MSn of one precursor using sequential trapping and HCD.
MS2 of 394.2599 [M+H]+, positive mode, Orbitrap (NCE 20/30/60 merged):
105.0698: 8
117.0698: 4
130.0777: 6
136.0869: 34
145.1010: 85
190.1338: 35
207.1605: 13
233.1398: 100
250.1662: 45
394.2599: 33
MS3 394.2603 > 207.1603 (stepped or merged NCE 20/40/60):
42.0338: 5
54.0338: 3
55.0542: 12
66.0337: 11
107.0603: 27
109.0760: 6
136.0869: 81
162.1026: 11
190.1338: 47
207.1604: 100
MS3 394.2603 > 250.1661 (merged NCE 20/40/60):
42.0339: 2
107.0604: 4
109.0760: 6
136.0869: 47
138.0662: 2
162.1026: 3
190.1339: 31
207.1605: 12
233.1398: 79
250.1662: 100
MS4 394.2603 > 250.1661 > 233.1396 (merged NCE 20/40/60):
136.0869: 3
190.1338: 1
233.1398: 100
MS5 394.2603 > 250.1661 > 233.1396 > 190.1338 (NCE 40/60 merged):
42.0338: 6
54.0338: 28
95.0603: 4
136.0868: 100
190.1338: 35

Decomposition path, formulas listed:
C23H32N5O+ -(C12H13NO)-> C11H19N4+
C23H32N5O+ -(C11H12)-> C12H20N5O+ -(H3N)-> C12H17N4O+ -(CHNO)-> C11H16N3+
FORMULA	C23H31N5O
SMILES	Cc1ccc2c(c1)C(NC(=O)NC1CCN(c3cc(C)nc(C)n3)CC1)CCC2
